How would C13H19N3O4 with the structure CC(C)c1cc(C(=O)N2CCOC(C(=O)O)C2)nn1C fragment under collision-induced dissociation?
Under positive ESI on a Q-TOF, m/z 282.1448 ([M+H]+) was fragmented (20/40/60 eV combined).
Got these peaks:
282.145 13, 151.087 100, 136.064 9, 108.069 7
